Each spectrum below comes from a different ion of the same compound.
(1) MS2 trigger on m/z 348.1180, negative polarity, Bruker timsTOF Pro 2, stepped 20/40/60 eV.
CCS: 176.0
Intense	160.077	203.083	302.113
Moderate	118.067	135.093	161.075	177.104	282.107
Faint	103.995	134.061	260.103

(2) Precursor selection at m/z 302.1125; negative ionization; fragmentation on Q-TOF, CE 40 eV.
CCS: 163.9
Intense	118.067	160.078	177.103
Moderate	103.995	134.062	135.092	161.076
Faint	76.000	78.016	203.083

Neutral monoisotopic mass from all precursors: 303.1198 from 348.1180 as [M+HCOO]-; 303.1198 from 302.1125 as [M-H]-.
- What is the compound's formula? C13H16F3N3O2
- Main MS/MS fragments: from the [M-H]- precursor, 203.083 C11H11N2O2-; 177.103 C10H13N2O-; 135.092 C8H11N2-; 118.067 C8H8N-; 103.995 C3F2NO-
- Propose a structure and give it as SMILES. CC(=O)Nc1cccc(C(C)NC(=O)NCC(F)(F)F)c1
